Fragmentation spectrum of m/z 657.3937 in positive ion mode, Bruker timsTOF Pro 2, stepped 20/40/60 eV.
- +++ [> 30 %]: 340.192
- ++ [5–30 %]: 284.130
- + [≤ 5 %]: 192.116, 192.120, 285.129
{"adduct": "[2M+Na]+", "formula": "C17H24FN5", "fragments": "340.192 C17H24FN5Na+; 284.130 C15H15FN5+", "groups": "tertiary amine, benzene ring, aryl fluoride", "smiles": "CC(C)(C)n1nnnc1CN(Cc1cccc(F)c1)C1CCC1"}
